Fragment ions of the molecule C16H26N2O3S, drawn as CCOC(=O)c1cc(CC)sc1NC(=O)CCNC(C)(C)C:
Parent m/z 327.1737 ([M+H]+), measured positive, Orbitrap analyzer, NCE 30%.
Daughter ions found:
86.0960:20 154.0319:100 196.0428:37 200.0738:19 207.0579:6 225.0695:19 271.1119:11
